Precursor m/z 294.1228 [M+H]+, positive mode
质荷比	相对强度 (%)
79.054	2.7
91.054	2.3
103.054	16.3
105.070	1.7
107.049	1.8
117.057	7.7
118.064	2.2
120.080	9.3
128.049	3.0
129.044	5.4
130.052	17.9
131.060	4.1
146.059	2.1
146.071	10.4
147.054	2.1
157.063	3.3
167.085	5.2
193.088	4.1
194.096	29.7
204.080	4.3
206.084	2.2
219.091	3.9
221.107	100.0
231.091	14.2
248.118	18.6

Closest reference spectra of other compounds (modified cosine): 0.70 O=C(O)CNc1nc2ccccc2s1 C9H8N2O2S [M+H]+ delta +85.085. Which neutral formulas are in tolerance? C12H15F4N3O (+1.4 ppm), C10H12FN9O (+2.2 ppm), C17H15N3O2 (-3.1 ppm); 13 CHNOPSFCl formulas within 5 ppm. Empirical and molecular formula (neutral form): C17H15N3O2. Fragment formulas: 248.118 C16H14N3+; 130.052 C8H6N2+; 103.054 C8H7+. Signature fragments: 120.080 = phenylalanine immonium. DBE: 12. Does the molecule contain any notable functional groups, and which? carboxylic acid; benzene ring; pyrimidine. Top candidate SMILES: c1ccc(CC(Nc2ncnc3ccccc23)C(=O)O)cc1. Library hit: 3-phenyl-2-[(quinazolin-4-yl)amino]propanoicacid. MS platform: Orbitrap ID-X. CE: NCE 60.
